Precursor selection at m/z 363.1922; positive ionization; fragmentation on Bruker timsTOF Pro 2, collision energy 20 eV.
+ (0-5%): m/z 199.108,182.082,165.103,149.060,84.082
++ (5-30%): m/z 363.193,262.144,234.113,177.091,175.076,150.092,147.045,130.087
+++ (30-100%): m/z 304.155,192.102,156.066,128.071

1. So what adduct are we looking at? [M+H]+
2. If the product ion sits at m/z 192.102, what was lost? C8H13NO3
3. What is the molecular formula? C19H26N2O5
4. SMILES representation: CCOc1ccccc1C(CC(=O)N1CCC(C)(C(=O)O)C1)NC(C)=O
5. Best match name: 1-[3-acetamido-3-(2-ethoxyphenyl)propanoyl]-3-methylpyrrolidine-3-carboxylic acid
